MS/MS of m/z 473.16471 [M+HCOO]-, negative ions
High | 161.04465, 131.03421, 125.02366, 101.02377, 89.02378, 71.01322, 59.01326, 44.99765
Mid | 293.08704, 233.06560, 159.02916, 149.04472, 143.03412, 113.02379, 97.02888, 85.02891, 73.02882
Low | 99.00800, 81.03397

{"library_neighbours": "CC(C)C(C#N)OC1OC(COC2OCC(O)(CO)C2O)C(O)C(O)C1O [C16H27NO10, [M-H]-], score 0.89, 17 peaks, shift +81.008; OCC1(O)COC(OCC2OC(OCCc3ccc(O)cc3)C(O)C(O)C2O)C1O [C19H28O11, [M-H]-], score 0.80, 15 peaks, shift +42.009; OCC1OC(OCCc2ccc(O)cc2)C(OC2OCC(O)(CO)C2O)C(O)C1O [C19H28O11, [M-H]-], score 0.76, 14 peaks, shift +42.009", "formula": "C20H28O10", "fragments": "161.04465 C6H9O5-, 131.03421 C5H7O4-, 125.02366 C6H5O3-, 101.02377 C4H5O3-, 89.02378 C3H5O3-, 71.01322 C3H3O2-, 59.01326 C2H3O2-, 44.99765 CHO2-", "diagnostic_ions": "113.02379 = hexuronic-acid or hexose ring fragment; 59.01326 = acetate or sugar cross-ring ion", "class": "Lipids and lipid-like molecules > Fatty Acyls > Fatty acyl glycosides", "np_class": "Shikimates and Phenylpropanoids > Phenylpropanoids (C6-C3) > Cinnamic acids and derivatives", "smiles": "OCC1OC(OCC2OC(OCC=Cc3ccccc3)C(O)C(O)C2O)C(O)C1O", "name": "Rosarin", "main_family": "Crassulaceae", "instrument": "Orbitrap ID-X", "collision_energy": "NCE 30"}
